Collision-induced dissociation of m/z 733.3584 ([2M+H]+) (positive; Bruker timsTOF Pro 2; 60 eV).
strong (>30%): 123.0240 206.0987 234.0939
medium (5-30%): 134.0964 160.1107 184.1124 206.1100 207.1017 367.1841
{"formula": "C22H23FN2O2", "groups": "amide; benzene ring; piperidine; aryl fluoride", "smiles": "O=C(Nc1ccc2c(c1)CCC2)C1CCN(C(=O)c2ccc(F)cc2)CC1", "name": "N-(2,3-dihydro-1H-inden-5-yl)-1-(4-fluorobenzoyl)piperidine-4-carboxamide"}
